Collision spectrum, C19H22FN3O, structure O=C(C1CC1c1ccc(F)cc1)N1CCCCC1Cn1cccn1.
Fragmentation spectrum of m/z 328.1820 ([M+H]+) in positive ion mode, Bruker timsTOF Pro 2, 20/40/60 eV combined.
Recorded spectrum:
Mass	Rel. Int.
98.097	0.08
109.046	0.03
115.055	0.06
133.046	0.03
135.061	0.11
145.046	0.11
163.056	0.05
260.146	1.00
328.183	0.02
